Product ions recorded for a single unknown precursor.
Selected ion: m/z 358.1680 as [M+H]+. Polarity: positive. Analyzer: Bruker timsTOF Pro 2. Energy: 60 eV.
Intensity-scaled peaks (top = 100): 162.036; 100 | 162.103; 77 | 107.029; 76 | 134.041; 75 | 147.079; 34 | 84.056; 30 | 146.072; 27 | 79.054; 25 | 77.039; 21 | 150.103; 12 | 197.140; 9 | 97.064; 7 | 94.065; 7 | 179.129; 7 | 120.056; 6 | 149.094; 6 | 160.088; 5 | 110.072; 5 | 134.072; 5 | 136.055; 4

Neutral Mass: 357.1601
Precursor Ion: C18H21FN5O2+
Fragments: 162.103 C9H12N3+, 162.036 C9H5FNO+, 150.103 C8H12N3+, 146.072 C8H8N3+, 134.041 C8H5FN+, 84.056 C3H6N3+, 79.054 C6H7+, 77.039 C6H5+
Diagnostic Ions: 77.039 = phenyl
Formula: C18H20FN5O2
Rdbe: 11
Groups: amide, alcohol, benzene ring, indole, aryl fluoride
Smiles: C1C(c2nncn2C)CC(O)C1CNC(=O)c1cc2c(F)cccc2[nH]1
